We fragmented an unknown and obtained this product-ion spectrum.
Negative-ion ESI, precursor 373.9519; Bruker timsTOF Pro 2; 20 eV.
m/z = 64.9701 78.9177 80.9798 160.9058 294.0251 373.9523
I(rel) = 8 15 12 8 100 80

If [M-H]- is correct, the neutral compound is 373.9519 + 1.0073 = 374.9592 Da.
Allowing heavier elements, C13H14BrNO3S2 fits at -1.8 ppm (RDBE 7).
How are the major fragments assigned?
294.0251 C13H12NO3S2-, loss of hydrogen bromide (BrH)
160.9058 C4H2BrS-, loss of C9H11NO3S
80.9798 C4HS-, loss of C9H12BrNO3S
78.9177 Br-, loss of C13H13NO3S2; bromide
64.9701 HO2S-, loss of C13H12BrNOS
Product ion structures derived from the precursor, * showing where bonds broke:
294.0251 *c1ccc(S(=O)(=O)NCCc2ccccc2OC)s1
160.9058 *c1ccc(Br)s1
80.9798 *c1ccc(*)s1
It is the C13H14BrNO3S2 compound drawn as COc1ccccc1CCNS(=O)(=O)c1ccc(Br)s1.
